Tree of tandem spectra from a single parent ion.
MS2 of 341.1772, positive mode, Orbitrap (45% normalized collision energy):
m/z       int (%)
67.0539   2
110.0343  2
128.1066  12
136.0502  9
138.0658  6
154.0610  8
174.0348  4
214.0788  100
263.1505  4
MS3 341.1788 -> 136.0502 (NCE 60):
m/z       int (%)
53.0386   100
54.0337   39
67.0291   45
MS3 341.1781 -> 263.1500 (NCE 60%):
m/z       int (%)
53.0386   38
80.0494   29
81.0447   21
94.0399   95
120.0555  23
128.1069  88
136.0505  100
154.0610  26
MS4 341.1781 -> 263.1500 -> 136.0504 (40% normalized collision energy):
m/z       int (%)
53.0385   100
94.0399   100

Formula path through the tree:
C16H23F2N4O2+ -(C10H17F2NO)-> C6H6N3O+
C16H23F2N4O2+ -(C3H4F2)-> C13H19N4O2+ -(C7H13NO)-> C6H6N3O+
Question: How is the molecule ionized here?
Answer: [M+H]+
Question: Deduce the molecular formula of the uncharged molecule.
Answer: C16H22F2N4O2
Question: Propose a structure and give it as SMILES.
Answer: CC1CC(C(F)F)n2ncc(C(=O)N3CCOC4CCCC43)c2N1
